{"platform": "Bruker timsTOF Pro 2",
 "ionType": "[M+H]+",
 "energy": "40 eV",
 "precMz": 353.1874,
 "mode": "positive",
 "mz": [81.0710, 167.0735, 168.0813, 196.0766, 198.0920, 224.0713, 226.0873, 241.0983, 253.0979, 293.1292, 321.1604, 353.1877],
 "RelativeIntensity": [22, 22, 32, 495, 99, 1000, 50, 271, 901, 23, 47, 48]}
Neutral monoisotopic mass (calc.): 352.1787
For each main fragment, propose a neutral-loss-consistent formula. 253.0979 C15H13N2O2+; 241.0983 C14H13N2O2+; 224.0713 C14H10NO2+; 198.0920 C13H12NO+; 196.0766 C13H10NO+
What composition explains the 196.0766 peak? C13H10NO+
What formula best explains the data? C21H24N2O3
Deduced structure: COC1(CCNC(=O)c2cncc(-c3ccc4c(c3)CCO4)c2)CCC1
Name: 5-(2,3-dihydro-1-benzofuran-5-yl)-N-[2-(1-methoxycyclobutyl)ethyl]pyridine-3-carboxamide
